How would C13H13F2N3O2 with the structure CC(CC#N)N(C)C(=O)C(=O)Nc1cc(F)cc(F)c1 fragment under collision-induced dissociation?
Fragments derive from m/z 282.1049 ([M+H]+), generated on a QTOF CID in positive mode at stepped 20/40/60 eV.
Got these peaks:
mass/charge: 68.050; 101.021; 108.024; 125.071; 128.030; 130.047; 156.026; 241.080
rel_int: 50; 11; 13; 100; 16; 14; 14; 25
